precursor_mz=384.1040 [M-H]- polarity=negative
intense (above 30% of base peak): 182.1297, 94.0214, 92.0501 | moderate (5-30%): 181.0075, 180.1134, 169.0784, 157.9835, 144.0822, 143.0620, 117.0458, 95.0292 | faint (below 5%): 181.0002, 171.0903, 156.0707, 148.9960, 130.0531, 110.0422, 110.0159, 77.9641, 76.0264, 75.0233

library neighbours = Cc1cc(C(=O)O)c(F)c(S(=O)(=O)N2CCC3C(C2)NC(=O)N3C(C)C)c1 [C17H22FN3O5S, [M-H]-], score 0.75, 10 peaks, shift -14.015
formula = C16H20FN3O5S
smiles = CC(C)N1C(=O)NC2CN(S(=O)(=O)c3ccc(C(=O)O)cc3F)CCC21
name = 4-{[(3aR,7aS)-2-oxo-1-(propan-2-yl)-octahydro-1H-imidazo[4,5-c]pyridin-5-yl]sulfonyl}-3-fluorobenzoic acid
instrument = Bruker timsTOF Pro 2
collision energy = 60 eV
ccs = 209.6
